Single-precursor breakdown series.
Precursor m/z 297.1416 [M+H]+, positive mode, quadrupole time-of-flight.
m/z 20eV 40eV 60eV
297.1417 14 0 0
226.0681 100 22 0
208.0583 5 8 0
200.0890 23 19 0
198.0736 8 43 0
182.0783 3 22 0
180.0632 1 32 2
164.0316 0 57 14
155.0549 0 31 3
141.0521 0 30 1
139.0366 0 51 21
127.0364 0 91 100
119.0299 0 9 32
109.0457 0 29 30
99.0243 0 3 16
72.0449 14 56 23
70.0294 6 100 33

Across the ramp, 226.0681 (C11H10F2NO2+) is the base peak at the low end and 127.0364 (C7H5F2+) at the high end.
Question: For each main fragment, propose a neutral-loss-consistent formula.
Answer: 226.0681 C11H10F2NO2+; 200.0890 C10H12F2NO+; 198.0736 C10H10F2NO+; 182.0783 C10H10F2N+; 180.0632 C10H8F2N+; 164.0316 C9H4F2N+; 155.0549 C8H7F2N+; 141.0521 C8H7F2+
Question: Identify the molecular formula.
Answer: C15H18F2N2O2
Question: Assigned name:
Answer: 2-(3,4-difluorophenyl)-N-(2-methylcyclopropyl)morpholine-4-carboxamide
Question: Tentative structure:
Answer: C1(NC(=O)N2CCOC(c3ccc(F)c(F)c3)C2)CC1C
